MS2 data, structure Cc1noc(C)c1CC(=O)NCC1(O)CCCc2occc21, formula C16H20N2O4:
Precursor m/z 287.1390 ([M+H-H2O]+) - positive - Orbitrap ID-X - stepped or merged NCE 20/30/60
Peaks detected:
ABUNDANT: 68.049 [C4H6N+]	105.070 [C8H9+]	110.060 [C6H8NO+]	133.065 [C9H9O+]	150.091 [C9H12NO+]	287.139 [C16H19N2O3+]
LESS ABUNDANT: 79.054 [C6H7+]	155.081 [C7H11N2O2+]
